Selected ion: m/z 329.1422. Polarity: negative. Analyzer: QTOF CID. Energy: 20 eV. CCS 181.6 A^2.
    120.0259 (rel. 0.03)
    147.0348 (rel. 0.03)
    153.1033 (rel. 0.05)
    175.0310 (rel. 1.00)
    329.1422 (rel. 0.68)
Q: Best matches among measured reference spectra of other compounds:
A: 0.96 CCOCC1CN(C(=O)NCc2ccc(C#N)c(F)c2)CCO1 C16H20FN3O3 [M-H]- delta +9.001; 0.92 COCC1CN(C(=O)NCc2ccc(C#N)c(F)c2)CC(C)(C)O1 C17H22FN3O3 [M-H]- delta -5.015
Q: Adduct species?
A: [M-H]-
Q: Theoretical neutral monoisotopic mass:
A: 330.1492
Q: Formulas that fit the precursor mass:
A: C17H19FN4O2 (+0.8 ppm), C17H27FOS2 (+2.2 ppm), C14H29ClFO3P (-9.7 ppm); 49 CHNOPSFCl formulas within 10 ppm
Q: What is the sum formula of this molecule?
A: C17H19FN4O2
Q: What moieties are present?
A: lactam; nitrile; urea; benzene ring; piperidine; aryl fluoride
Q: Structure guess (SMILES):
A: CN1CC2C(CCCN2C(=O)NCc2ccc(C#N)c(F)c2)C1=O
Q: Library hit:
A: (4aR,7aS)-N-[(4-cyano-3-fluorophenyl)methyl]-6-methyl-5-oxo-octahydro-1H-pyrrolo[3,4-b]pyridine-1-carboxamide
